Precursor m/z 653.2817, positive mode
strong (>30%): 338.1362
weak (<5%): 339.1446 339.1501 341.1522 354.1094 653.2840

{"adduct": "[2M+Na]+", "formula": "C18H21NO4", "fragments": "338.1362 C18H21NNaO4+", "instrument": "Bruker timsTOF Pro 2", "collision_energy": "20 eV", "ccs": "236.4"}
